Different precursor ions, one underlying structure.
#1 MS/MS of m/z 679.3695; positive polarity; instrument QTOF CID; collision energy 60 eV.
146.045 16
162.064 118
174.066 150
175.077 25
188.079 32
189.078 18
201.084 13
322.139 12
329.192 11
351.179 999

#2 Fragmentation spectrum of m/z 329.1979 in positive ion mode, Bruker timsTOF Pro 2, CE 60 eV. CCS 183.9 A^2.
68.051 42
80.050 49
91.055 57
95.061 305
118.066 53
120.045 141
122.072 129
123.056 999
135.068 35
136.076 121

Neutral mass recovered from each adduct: 328.1901 from 679.3695 as [2M+Na]+; 328.1906 from 329.1979 as [M+H]+.
1. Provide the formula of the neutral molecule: C18H24N4O2
2. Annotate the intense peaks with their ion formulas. from the [M+H]+ precursor, 136.076 C8H10NO+, 123.056 C6H7N2O+, 122.072 C6H8N3+, 120.045 C7H6NO+, 95.061 C5H7N2+
3. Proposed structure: c1(C(=O)N2CCN(c3ccccc3OCC)CC2)c[nH]c(CC)n1
